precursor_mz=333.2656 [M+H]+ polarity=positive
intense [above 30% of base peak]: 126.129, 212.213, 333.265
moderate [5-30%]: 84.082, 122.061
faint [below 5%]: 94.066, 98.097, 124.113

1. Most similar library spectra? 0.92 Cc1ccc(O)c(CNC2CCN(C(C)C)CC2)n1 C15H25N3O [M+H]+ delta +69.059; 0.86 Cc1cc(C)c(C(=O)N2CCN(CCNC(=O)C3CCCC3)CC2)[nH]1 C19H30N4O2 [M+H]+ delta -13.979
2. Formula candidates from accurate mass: C16H33FN4O2 (-1.3 ppm), C19H32N4O (+2.1 ppm), C18H37ClN2O (-3.4 ppm), C16H36N4OS (-8.0 ppm); 8 CHNOPSFCl formulas within 10 ppm
3. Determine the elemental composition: C19H32N4O
4. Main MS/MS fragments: 212.213 C12H26N3+, 126.129 C8H16N+, 122.061 C7H8NO+
5. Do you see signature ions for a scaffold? 84.082 = tetrahydropyridinium (piperidine type)
6. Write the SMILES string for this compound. CCCN1CCC(N2CCN(Cc3nc(C)ccc3O)CC2)CC1
7. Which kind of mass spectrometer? Bruker timsTOF Pro 2
8. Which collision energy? stepped 20/40/60 eV
9. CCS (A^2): 190.7
